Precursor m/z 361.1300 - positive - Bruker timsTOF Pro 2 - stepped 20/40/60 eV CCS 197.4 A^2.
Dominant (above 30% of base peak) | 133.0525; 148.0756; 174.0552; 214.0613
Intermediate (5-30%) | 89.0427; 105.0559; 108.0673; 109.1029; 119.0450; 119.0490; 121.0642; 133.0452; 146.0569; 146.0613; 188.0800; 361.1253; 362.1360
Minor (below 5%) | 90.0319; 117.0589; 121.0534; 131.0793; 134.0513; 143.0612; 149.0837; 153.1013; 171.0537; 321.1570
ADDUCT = [M+H]+
NEUTRAL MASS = 360.1222
PRECURSOR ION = C20H17N4O3+
FRAGMENTS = 214.0613 C11H8N3O2+, 174.0552 C10H8NO2+, 148.0756 C9H10NO+, 146.0613 C9H8NO+, 143.0612 C9H7N2+
FORMULA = C20H16N4O3
RDBE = 15
GROUPS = amide; methoxy; benzene ring; indole
SMILES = COc1ccc2cc(C(=O)Nc3cccc(-c4ccc(=O)[nH]n4)c3)[nH]c2c1
NAME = 6-methoxy-N-[3-(6-oxo-1,6-dihydropyridazin-3-yl)phenyl]-1H-indole-2-carboxamide
